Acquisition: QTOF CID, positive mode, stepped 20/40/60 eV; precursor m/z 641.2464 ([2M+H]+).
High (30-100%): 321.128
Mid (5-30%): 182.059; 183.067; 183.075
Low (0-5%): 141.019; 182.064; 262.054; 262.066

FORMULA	C16H20N2O3S
SMILES	CC(C)NCc1cccnc1Oc1cccc(S(C)(=O)=O)c1
